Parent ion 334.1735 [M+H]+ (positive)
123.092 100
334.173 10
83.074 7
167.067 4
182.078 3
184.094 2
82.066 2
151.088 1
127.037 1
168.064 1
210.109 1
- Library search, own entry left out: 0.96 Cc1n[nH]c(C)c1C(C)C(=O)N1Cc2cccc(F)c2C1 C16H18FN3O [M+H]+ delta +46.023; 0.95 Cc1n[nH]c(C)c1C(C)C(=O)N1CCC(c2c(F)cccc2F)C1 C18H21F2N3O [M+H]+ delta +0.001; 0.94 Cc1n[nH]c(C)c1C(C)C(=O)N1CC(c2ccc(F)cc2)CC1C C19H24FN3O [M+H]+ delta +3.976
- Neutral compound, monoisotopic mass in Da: 333.1653
- Candidate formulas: C18H21F2N3O (+2.9 ppm), C11H24N7O3P (-4.8 ppm), C21H20FN3 (+6.3 ppm), C17H23N3O4 (-7.9 ppm), C12H26ClF2N3O3 (+9.4 ppm); 33 CHNOPSFCl formulas within 10 ppm
- what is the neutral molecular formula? C18H21F2N3O
- Assigned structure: Cc1n[nH]c(C)c1C(C)C(=O)N1CCc2c(F)cc(F)cc2C1C
- MS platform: Bruker timsTOF Pro 2
- Collision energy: 40 eV
- CCS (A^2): 185.7
